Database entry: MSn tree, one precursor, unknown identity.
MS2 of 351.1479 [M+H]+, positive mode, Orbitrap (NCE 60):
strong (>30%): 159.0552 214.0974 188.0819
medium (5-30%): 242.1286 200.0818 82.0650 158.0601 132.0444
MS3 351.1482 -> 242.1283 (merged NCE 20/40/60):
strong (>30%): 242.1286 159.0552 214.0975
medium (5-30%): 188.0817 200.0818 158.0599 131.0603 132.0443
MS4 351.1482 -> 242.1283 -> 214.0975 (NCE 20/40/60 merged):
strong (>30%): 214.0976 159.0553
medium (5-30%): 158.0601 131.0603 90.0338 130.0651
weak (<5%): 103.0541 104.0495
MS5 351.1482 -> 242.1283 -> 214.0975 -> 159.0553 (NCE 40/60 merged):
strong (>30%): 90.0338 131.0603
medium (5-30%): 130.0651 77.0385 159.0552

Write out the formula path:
C16H23N4O3S+ -(C2H7NO2S)-> C14H16N3O+ -(C2H4)-> C12H12N3O+ -(C3H5N)-> C9H7N2O+
Formula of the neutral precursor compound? C16H22N4O3S. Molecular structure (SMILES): CN(C1CCCN(c2nc3ccccc3c(=O)n2C)C1)S(C)(=O)=O.
